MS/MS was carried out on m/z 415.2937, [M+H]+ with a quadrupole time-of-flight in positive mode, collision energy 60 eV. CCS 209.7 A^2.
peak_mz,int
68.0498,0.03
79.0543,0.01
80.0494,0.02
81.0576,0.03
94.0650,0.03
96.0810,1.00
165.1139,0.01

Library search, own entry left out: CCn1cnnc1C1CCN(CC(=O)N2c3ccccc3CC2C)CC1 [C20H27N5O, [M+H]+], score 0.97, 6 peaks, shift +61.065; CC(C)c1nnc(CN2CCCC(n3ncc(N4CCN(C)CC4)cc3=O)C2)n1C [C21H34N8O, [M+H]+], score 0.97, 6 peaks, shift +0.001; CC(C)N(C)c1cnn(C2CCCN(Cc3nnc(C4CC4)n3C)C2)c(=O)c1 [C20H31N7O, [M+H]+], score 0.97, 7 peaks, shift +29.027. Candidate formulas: C21H34N8O (+2.1 ppm), C21H42N4S2 (+3.2 ppm), C20H41ClF2N2O2 (+9.6 ppm); 35 CHNOPSFCl formulas within 10 ppm. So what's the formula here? C21H34N8O. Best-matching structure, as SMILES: CC(C)Cn1ncnc1CN1CCCC(n2ncc(N3CCN(C)CC3)cc2=O)C1.
